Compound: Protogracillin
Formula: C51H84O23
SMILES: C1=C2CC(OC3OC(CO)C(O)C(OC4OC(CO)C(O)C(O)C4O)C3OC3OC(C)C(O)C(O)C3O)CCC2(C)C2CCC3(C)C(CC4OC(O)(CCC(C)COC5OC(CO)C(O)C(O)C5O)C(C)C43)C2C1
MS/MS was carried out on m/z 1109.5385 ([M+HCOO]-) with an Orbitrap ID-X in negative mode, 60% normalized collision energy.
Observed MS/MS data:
# Big peaks, over 30%
113.0239, 101.0238, 89.0241, 85.0288, 71.0132, 59.0133
